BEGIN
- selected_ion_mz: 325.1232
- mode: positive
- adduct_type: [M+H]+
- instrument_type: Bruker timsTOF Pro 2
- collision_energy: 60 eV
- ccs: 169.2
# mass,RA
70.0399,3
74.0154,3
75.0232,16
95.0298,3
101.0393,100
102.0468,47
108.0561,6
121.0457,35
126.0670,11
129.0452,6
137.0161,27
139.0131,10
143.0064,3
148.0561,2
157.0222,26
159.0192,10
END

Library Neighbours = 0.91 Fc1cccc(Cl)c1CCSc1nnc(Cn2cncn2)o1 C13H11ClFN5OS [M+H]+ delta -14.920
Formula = C15H18ClFN4O
Precursor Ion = C15H19ClFN4O+
Groups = tertiary amine; benzene ring; morpholine; aryl fluoride; aryl chloride
Smiles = Fc1cccc(Cl)c1CCN1CCOC(Cn2cncn2)C1
Name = 4-[2-(2-chloro-6-fluorophenyl)ethyl]-2-[(1H-1,2,4-triazol-1-yl)methyl]morpholine
